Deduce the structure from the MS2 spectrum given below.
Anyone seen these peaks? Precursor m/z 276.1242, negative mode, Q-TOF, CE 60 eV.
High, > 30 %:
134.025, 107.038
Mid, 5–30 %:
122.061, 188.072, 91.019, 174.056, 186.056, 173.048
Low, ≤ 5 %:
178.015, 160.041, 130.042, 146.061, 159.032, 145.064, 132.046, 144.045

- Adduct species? [M-H]-
- Mass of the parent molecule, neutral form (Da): 277.1314
- What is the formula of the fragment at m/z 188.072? C11H10NO2-
- Elemental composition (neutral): C15H19NO4
- Identify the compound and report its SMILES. CCC1(C(=O)Nc2ccc(C(=O)O)c(OC)c2)CCC1
